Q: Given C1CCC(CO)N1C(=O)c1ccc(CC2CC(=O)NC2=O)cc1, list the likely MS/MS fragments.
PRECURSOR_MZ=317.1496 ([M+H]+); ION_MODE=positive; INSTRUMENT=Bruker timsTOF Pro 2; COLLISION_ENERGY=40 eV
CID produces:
84.081 -> I=3, 115.055 -> I=3, 117.070 -> I=8, 118.042 -> I=7, 132.081 -> I=4, 143.050 -> I=4, 160.076 -> I=13, 171.045 -> I=2, 188.071 -> I=3, 216.066 -> I=100
Collision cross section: 179.1
